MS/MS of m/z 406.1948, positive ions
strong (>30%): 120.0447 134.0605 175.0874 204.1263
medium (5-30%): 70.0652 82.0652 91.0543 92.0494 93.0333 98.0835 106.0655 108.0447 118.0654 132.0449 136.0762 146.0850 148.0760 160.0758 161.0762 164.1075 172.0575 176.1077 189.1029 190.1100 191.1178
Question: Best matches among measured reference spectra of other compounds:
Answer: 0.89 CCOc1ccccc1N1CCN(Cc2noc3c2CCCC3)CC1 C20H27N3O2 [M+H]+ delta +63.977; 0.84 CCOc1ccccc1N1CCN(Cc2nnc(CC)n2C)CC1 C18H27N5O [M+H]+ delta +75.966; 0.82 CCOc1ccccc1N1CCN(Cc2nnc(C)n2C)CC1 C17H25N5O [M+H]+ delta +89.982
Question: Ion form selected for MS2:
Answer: [M+H]+
Question: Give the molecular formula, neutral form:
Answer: C21H25F2N3O3
Question: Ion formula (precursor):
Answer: C21H26F2N3O3+
Question: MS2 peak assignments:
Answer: 134.0605 C8H8NO+; 120.0447 C7H6NO+; 70.0652 C4H8N+
Question: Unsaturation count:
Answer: 10
Question: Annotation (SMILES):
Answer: CCOc1ccccc1N1CCN(CC(=O)Nc2ccc(OC(F)F)cc2)CC1
Question: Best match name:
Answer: N-[4-(difluoromethoxy)phenyl]-2-[4-(2-ethoxyphenyl)piperazin-1-yl]acetamide
Question: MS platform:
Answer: Bruker timsTOF Pro 2
Question: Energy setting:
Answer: 60 eV
Question: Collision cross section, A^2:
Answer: 199.4
